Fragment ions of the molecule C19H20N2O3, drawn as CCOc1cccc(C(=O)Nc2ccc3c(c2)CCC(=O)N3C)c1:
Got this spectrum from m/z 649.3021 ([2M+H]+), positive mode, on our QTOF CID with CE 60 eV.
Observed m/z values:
>30%: 325.155. 5-30%: 121.066,149.061,175.086. <5%: 123.082,161.090,283.146,323.139.
